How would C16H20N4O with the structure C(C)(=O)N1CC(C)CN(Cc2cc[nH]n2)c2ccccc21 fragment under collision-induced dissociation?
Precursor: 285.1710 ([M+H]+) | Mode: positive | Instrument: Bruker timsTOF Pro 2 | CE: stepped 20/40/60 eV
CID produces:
big peaks, above 30% of base peak: 205.135 / 163.123 / 121.077 / 119.061
mid-size peaks, 5-30%: 285.172 / 243.161 / 162.116 / 161.108 / 107.061 / 94.066 / 81.046
small peaks, below 5%: 204.126 / 133.077 / 130.066 / 108.069
